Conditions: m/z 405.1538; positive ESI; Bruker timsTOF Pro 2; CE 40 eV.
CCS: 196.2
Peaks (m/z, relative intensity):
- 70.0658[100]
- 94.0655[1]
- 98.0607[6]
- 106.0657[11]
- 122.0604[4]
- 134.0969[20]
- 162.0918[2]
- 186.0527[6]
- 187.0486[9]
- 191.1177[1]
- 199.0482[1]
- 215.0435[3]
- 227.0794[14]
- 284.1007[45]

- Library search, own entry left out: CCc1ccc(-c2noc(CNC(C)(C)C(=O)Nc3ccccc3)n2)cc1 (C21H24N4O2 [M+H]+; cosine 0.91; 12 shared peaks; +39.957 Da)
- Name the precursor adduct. [M+H]+
- Which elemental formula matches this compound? C20H19F3N4O2
- Write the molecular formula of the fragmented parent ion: C20H20F3N4O2+
- Top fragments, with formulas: 284.1007 C13H13F3N3O+, 187.0486 C8H6F3N2+, 134.0969 C9H12N+, 98.0607 C5H8NO+, 70.0658 C4H8N+
- Notes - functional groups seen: amide, secondary amine, benzene ring, trifluoromethyl
- Structure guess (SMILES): CC(C)(NCc1nc(-c2cccc(C(F)(F)F)c2)no1)C(=O)Nc1ccccc1
- Chemical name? 2-methyl-N-phenyl-2-[({3-[3-(trifluoromethyl)phenyl]-1,2,4-oxadiazol-5-yl}methyl)amino]propanamide
